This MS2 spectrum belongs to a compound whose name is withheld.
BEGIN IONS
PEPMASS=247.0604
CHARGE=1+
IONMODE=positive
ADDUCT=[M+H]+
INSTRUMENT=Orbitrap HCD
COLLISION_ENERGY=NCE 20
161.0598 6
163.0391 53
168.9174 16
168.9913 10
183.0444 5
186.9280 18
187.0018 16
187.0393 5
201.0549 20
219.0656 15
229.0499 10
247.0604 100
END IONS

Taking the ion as [M+H]+, the neutral mass is 247.0604 - 1.0073 = 246.0531 Da.
Accurate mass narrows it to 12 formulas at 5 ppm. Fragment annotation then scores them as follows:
C13H10O5 +1.2 ppm, 65%
C6H16ClN2O4P -2.0 ppm, 65%
C11H12F2O2S +2.1 ppm, 62%
C8H13F3O3S -2.5 ppm, 48%
Equal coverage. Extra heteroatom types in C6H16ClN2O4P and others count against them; C13H10O5 stands (+1.2 ppm, RDBE 9).
Product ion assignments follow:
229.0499 C13H9O4+, loss of water (H2O)
219.0656 C12H11O4+, loss of carbon monoxide (CO)
201.0549 C12H9O3+, loss of CH2O2
183.0444 C12H7O2+, loss of CH4O3
Thus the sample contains hispidin (C13H10O5), drawn as c1(O)ccc(C=Cc2cc(O)cc(=O)o2)cc1O.
Which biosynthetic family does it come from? Shikimates and Phenylpropanoids / Styrylpyrones / Kavalactones and derivatives
Family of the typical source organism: Hymenochaetaceae
